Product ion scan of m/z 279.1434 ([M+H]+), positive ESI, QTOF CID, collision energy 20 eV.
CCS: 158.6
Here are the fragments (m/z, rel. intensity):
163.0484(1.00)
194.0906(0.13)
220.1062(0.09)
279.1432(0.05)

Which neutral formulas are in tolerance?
C11H17F3N4O (+2.4 ppm), C9H14N10O (+3.3 ppm), C13H18N4O3 (-6.4 ppm); 14 CHNOPSFCl formulas within 10 ppm
State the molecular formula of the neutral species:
C11H17F3N4O
Formula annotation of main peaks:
220.1062 C9H13F3N3+; 194.0906 C7H11F3N3+; 163.0484 C6H6F3N2+
SMILES:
CCC(N)C(=O)N(C)Cc1cn(C)nc1C(F)(F)F
Identity:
2-amino-N-methyl-N-{[1-methyl-3-(trifluoromethyl)-1H-pyrazol-4-yl]methyl}butanamide
